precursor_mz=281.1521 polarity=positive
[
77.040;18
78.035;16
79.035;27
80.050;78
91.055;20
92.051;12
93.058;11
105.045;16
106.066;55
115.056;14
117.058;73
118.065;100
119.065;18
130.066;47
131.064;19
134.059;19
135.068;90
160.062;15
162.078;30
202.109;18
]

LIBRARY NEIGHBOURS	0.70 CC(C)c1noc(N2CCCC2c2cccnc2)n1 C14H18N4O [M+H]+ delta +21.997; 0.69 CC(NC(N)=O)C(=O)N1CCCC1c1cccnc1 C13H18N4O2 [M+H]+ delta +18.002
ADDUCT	[M+H]+
NEUTRAL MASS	280.1436
FORMULA	C15H16N6
FRAGMENTS	162.078 C7H8N5+, 135.068 C6H7N4+, 130.066 C9H8N+, 118.065 C8H8N+, 117.058 C8H7N+, 106.066 C7H8N+, 91.055 C7H7+, 80.050 C5H6N+
SMILES	Cc1nc2ccc(N3CCCC3c3cccnc3)nn2n1
NAME	3-(1-{2-methyl-[1,2,4]triazolo[1,5-b]pyridazin-6-yl}pyrrolidin-2-yl)pyridine
INSTRUMENT	Bruker timsTOF Pro 2
COLLISION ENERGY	60 eV
CCS	168.5
